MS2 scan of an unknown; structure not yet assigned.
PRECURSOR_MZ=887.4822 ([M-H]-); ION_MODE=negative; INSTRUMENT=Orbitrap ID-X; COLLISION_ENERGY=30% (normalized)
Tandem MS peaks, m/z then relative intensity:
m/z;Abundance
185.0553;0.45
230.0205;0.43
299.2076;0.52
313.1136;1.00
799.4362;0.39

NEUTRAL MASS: 888.4916
PRECURSOR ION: C38H67N10O14-
FRAGMENTS: 299.2076 C14H27N4O3-
FORMULA: C38H68N10O14
RDBE: 10
GROUPS: carboxylic acid, amide, alcohol, primary amine
SMILES: CC(=O)NC(CC(C)C)C(=O)NC(CCCCN)C(=O)NC(CCCCN)C(=O)NC(C(=O)NC(CCC(=O)O)C(=O)NC(C(=O)NC(CCC(N)=O)C(=O)O)C(C)O)C(C)O
